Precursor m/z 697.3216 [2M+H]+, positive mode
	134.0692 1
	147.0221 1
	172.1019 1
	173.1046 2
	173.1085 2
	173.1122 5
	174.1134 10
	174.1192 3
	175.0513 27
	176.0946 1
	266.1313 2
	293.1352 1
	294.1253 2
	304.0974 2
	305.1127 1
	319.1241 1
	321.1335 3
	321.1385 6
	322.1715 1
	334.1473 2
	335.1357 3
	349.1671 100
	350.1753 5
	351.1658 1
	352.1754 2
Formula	C20H20N4O2
Precursor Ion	C40H41N8O4+
Fragments	349.1671 C20H21N4O2+; 321.1335 C18H17N4O2+; 175.0513 C9H7N2O2+
Groups	amide, aniline nitrogen, benzene ring, pyridine
Smiles	CCc1noc2ncc(C(=O)N3CCN(C4CC4)c4ccccc43)cc12
Instrument	Bruker timsTOF Pro 2
Collision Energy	40 eV
